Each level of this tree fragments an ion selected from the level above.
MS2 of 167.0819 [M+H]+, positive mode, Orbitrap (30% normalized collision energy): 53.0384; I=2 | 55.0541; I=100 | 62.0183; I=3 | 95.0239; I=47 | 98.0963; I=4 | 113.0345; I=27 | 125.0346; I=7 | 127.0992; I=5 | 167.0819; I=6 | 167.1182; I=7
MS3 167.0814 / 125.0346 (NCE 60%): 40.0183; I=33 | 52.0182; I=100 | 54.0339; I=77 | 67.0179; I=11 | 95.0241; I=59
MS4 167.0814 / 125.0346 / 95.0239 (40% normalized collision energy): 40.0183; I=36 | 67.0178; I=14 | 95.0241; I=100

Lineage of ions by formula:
C8H11N2O2+, minus C3H6 gives C5H5N2O2+, minus CH2O gives C4H3N2O+
Q: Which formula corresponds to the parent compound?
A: C8H10N2O2
Q: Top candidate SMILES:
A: O=C(O)c1ccnn1CC1CC1
